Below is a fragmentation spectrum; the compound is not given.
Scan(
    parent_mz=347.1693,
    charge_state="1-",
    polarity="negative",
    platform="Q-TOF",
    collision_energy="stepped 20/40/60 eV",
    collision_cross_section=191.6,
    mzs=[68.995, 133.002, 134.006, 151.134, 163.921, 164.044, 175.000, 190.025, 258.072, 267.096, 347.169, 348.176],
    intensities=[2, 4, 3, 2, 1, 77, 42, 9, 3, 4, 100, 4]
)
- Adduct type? [M-H]-
- Which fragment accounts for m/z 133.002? C4F3N2-
- Determine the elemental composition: C15H23F3N4O2
- RDBE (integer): 5
- Structural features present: alcohol; urea; pyrrolidine; pyrazole; trifluoromethyl
- SMILES: CC(C)CC1(CO)CCCN1C(=O)Nc1cn(C)nc1C(F)(F)F
